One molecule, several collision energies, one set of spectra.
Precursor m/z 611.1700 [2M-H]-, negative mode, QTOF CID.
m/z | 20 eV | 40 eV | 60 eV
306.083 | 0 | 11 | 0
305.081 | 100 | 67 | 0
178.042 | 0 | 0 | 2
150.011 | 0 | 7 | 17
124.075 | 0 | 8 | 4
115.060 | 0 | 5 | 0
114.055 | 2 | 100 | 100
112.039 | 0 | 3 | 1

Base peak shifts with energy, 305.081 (C14H14ClN4O2-) first, then 114.055 (C5H8NO2-) at the top of the ramp.
Question: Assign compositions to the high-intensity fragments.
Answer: 305.081 C14H14ClN4O2-; 114.055 C5H8NO2-
Question: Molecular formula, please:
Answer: C14H15ClN4O2
Question: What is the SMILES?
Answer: O=C(O)C1CCCN1Cc1cn(-c2ccc(Cl)cc2)nn1
